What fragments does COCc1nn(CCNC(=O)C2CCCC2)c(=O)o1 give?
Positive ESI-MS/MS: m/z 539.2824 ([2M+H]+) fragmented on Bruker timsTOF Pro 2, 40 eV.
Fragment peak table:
m/z & intensité [%] \\
97.067 & 39 \\
114.069 & 36 \\
174.090 & 74 \\
270.144 & 100 \\
Collision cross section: 222.9
